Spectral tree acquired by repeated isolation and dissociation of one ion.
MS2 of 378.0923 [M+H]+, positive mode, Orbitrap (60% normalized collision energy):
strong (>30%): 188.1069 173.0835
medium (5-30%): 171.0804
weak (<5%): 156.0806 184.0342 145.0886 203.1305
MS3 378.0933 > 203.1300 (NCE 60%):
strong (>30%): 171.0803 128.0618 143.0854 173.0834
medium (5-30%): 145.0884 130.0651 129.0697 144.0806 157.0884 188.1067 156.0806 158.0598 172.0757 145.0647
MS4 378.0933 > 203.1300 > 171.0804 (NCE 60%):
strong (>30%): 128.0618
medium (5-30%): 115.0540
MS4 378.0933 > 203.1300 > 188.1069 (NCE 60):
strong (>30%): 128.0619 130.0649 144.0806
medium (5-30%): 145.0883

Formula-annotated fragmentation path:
C19H21ClNO3S+ -(C6H4ClO2S)-> C13H17NO+ -(CH6N)-> C12H11O+
C19H21ClNO3S+ -(C6H4ClO2S)-> C13H17NO+ -(CH3)-> C12H14NO+
Elemental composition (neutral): C19H20ClNO3S
Deduced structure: COc1cccc2c1N(S(=O)(=O)c1ccc(Cl)cc1)C(C)(C)C=C2C
Name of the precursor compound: 1-[(4-chlorophenyl)sulfonyl]-2,2,4-trimethyl-1,2-dihydro-8-quinolinyl methyl ether
